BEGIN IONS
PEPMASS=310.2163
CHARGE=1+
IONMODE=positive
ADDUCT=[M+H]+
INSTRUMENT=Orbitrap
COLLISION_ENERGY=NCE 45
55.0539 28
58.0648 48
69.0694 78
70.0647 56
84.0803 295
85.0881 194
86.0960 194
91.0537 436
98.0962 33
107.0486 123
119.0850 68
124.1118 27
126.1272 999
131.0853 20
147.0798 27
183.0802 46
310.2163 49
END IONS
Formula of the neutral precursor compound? C21H27NO. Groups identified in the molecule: tertiary amine, benzene ring, piperidine. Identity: Benproperine. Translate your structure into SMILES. CC(COc1ccccc1Cc1ccccc1)N1CCCCC1.
